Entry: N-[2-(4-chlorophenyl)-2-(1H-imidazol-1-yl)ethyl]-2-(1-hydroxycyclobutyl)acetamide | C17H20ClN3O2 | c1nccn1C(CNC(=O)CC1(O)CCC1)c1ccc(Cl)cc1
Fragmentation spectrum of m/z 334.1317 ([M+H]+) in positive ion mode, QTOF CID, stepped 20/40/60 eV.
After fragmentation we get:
117.0576 <49> / 118.0652 <25> / 119.0735 <44> / 125.0157 <30> / 152.0265 <20> / 154.0424 <92> / 162.0110 <18> / 248.0843 <100> / 266.0948 <92>
